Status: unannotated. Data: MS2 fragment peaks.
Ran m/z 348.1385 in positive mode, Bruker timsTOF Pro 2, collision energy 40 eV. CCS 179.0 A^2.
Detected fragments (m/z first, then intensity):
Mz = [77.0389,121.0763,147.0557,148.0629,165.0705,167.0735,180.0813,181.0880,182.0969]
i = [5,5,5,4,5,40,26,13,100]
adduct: [M+H]+
formula: C17H21N3O3S
smiles: CCCNC(=O)NCc1ccccc1NS(=O)(=O)c1ccccc1
